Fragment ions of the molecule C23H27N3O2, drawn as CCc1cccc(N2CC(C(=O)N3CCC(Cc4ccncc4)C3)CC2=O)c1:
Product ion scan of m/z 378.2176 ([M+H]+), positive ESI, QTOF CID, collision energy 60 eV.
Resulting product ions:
{"data": [[134.0973,100],[217.1339,20],[119.0734,17],[146.0974,14],[106.0662,14],[105.0711,6],[118.0661,5],[79.0548,5],[144.0815,5],[131.0738,4],[77.0394,4],[130.0657,4]]}
